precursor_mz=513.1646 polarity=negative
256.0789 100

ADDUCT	[2M-H]-
NEUTRAL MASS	257.0863
FORMULA	C12H13F2NO3
FRAGMENTS	256.0789 C12H12F2NO3-
INSTRUMENT	Bruker timsTOF Pro 2
COLLISION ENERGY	20 eV
CCS	210.6
